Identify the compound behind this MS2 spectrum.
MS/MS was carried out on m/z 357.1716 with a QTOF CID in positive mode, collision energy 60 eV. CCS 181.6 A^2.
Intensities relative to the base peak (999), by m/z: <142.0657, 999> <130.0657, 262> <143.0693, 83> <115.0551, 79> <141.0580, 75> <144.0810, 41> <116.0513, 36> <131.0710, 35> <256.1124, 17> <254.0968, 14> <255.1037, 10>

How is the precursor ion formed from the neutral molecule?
[M+H]+
Which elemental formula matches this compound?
C22H20N4O
Substructures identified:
tertiary amine; benzene ring; pyridine
Give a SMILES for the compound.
Cc1nnc(C2Cc3ccccc3CN2Cc2cccc3cccnc23)o1
